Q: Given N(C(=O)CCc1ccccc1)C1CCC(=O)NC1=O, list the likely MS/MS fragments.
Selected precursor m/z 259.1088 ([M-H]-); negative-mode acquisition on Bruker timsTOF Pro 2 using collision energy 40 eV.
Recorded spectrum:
```text
67.0281;3
82.0289;12
109.0408;100
127.0511;50
131.0493;2
```
